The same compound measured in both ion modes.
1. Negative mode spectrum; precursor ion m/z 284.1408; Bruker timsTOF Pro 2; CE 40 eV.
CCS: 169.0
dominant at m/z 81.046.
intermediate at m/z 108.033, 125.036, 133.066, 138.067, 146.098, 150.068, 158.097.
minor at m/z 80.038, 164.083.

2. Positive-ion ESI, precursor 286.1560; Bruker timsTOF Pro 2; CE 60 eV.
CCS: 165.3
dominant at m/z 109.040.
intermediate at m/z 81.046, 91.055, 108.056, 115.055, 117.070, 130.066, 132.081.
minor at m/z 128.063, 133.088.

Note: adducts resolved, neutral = 285.1481 from 284.1408 as [M-H]-; 285.1487 from 286.1560 as [M+H]+.
{"formula": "C16H19N3O2", "fragments": "from the [M+H]+ precursor, 132.081 C9H10N+, 115.055 C9H7+, 109.040 C5H5N2O+, 91.055 C7H7+, 81.046 C4H5N2+", "smiles": "Cc1[nH]cnc1C(=O)N1CCOC(C)(c2ccccc2)C1"}
